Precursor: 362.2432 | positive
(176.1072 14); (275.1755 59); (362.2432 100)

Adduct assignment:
[M+H]+
Monoisotopic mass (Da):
361.2365
What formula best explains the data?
C20H31N3O3
Hydrogen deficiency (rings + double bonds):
7
Structural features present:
amide; methoxy; tertiary amine; benzene ring; morpholine
Output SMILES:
COc1cccc2c1CCN(CC(=O)NCC(C)(C)N1CCOCC1)C2
Instrument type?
Orbitrap ID-X
Energy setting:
20% (normalized)
